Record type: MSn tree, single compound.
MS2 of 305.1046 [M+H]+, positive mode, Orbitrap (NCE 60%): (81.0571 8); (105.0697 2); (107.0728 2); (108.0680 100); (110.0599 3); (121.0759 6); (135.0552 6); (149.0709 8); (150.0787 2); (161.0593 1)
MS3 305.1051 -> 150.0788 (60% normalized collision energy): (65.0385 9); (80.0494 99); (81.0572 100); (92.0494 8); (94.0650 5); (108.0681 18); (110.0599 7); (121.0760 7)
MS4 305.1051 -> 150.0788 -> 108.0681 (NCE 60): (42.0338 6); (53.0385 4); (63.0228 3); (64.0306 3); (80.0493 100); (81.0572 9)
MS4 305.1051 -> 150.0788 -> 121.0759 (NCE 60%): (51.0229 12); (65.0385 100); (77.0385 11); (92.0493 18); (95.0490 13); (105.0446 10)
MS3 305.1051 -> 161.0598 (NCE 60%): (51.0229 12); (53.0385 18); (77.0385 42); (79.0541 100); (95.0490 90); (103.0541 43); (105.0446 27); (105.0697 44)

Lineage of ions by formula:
C16H18ClN2O2+ -(C8H8ClO)-> C8H10N2O+ -(C2H2O)-> C6H8N2+
C16H18ClN2O2+ -(C8H8ClO)-> C8H10N2O+ -(CHO)-> C7H9N2+
C16H18ClN2O2+ -(C6H9ClN2)-> C10H9O2+
formula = C16H17ClN2O2
smiles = Cc1cc(C)c(OCC(=O)Nc2cccc(C)n2)c(Cl)c1
